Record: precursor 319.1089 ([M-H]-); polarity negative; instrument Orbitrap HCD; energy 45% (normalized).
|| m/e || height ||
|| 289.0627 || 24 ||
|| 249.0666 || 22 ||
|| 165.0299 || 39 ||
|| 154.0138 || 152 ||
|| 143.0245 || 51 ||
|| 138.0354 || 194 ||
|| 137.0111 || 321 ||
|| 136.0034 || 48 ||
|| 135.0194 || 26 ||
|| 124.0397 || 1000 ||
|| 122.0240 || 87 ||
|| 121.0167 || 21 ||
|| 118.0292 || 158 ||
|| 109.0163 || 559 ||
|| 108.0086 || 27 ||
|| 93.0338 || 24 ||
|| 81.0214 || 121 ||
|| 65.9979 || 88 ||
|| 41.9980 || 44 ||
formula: C16H17FN2O4
smiles: COc1ccc(C(C)NC(=O)c2c[nH]c(=O)cc2OC)cc1F
